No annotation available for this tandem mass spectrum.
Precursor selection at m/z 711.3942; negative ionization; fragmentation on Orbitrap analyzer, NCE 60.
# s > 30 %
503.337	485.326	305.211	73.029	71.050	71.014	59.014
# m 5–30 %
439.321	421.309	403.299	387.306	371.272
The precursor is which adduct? [M+HCOO]-. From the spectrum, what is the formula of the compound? C36H58O11. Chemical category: Prenol lipids / Triterpenoids. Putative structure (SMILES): CC1(C)CCC2(C(=O)OC3OC(CO)C(O)C(O)C3O)CCC3(C)C(=CCC4C5(C)CC(O)C(O)C(C)(C)C5C(O)CC43C)C2C1O.
